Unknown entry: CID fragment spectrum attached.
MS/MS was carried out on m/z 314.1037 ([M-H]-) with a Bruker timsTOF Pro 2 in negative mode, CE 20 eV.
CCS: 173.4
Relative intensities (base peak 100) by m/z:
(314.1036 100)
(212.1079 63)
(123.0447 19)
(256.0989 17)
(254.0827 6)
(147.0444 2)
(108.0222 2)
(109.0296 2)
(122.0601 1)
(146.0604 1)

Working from [M-H]-: M = 314.1037 + 1.0073 = 315.1110 Da.
Elemental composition C17H17NO5 (+1.0 ppm, RDBE 10), picked from 47 formulas within 10 ppm.
Main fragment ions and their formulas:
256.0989 C15H14NO3-, loss of C2H2O2
254.0827 C15H12NO3-, loss of C2H4O2
212.1079 C14H14NO-, loss of C3H2O4
123.0447 C7H7O2-, loss of C10H9NO3
Identified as 3-{[2-(3-methoxyphenoxy)acetamido]methyl}benzoic acid (C17H17NO5); SMILES: COc1cccc(OCC(=O)NCc2cccc(C(=O)O)c2)c1
